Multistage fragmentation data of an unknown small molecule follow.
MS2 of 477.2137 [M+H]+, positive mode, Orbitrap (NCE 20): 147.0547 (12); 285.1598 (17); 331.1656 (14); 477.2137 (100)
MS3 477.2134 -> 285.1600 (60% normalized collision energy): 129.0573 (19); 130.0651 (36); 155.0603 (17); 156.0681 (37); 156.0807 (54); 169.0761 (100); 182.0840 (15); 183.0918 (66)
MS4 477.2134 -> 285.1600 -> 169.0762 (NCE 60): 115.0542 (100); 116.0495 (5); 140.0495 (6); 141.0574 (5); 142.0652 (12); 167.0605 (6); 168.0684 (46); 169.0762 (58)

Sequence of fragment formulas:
C26H29N4O5+ -(C9H8N2O3)-> C17H21N2O2+ -(C6H12O2)-> C11H9N2+
What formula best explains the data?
C26H28N4O5
Chemotaxonomic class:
Amino acids, peptides, and analogues
Can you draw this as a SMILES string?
c1ccc2c(c1)N1C(=O)C(CC(C)C)NC1C2(O)CC(C(=O)OC)n1cnc2ccccc2c1=O
